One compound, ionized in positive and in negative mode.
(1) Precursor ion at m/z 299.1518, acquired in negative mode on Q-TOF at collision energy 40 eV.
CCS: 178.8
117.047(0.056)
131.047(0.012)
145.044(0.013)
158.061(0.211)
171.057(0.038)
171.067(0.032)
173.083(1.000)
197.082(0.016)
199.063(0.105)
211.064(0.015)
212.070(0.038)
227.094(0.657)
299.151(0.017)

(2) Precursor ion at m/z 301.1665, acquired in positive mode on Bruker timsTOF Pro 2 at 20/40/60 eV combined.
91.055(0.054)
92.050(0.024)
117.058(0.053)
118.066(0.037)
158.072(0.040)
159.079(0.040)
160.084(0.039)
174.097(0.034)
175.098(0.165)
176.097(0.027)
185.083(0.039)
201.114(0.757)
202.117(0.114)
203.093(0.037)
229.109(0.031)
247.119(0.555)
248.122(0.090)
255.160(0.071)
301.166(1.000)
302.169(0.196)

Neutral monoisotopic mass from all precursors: 300.1591 from 299.1518 as [M-H]-, 300.1592 from 301.1665 as [M+H]+.
Question: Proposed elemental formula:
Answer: C16H20N4O2
Question: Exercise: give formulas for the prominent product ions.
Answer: from the [M+H]+ precursor, 255.160 C15H19N4+, 247.119 C12H15N4O2+, 201.114 C11H13N4+, 175.098 C9H11N4+, 117.058 C8H7N+
Question: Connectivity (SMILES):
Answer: n1(C)cnnc1-c1cccc(NC(=O)C(C)OCC2CC2)c1
